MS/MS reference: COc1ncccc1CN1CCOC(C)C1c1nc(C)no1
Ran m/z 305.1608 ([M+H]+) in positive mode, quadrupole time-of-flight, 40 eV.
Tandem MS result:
122.061 999
92.050 867
94.066 166
110.061 41
221.130 31
CCS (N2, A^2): 163.7
